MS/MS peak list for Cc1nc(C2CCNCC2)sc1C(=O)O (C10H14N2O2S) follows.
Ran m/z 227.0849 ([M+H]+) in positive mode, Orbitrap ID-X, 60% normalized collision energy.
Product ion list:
- s (> 30 %): 144.0116 95.0730 94.0652 82.0651
- m (5–30 %): 210.0587 195.0352 194.0274 182.0273 181.0195 166.0688 138.0374 137.0296
